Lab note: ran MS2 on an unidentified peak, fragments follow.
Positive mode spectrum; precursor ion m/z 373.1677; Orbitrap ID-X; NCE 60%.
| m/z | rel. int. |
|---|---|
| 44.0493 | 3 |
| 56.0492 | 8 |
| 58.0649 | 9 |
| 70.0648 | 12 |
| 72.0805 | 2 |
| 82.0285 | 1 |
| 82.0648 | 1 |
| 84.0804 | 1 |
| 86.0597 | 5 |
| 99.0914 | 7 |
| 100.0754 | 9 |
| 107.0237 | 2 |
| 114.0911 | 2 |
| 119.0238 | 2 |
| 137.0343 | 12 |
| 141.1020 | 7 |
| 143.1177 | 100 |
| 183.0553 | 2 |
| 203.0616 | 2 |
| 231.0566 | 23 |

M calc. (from [M+H]+): 373.1677 - 1.0073 = 372.1604 Da
Elemental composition C19H21FN4O3 (+1.8 ppm, RDBE 11), picked from 39 formulas within 5 ppm.
With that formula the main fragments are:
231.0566 C12H8FN2O2+, loss of C7H14N2O
143.1177 C7H15N2O+, loss of C12H7FN2O2
137.0343 C6H5N2O2+, loss of C13H17FN2O
70.0648 C4H8N+, loss of C15H14FN3O3
58.0649 C3H8N+, loss of C16H14FN3O3
Fragment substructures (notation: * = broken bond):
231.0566 *C(=O)Nc1ccc(Oc2ccc(F)cc2)nc1
143.1177 *N1CCN2CCOCC2C1
137.0343 *Oc1ccc(NC(*)=O)cn1
The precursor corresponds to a C19H21FN4O3 species with structure O=C(Nc1ccc(Oc2ccc(F)cc2)nc1)N1CCN2CCOCC2C1.
